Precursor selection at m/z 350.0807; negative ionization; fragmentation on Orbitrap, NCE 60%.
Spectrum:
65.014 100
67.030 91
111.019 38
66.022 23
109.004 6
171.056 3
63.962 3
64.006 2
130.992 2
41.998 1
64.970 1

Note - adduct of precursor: [M-H]-. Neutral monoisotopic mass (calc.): 351.0889. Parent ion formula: C15H16N3O5S-. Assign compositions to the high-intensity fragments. 111.019 C4H3N2O2-; 67.030 C3H3N2-; 65.014 C3HN2-. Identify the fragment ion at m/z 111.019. C4H3N2O2-. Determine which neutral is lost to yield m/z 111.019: C11H13NO3S. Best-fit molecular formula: C15H17N3O5S. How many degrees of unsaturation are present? 9. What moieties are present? carboxylic acid, methoxy, sulfonamide, benzene ring, pyrazole. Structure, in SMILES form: COc1ccccc1CN(C1CC1)S(=O)(=O)c1[nH]ncc1C(=O)O.
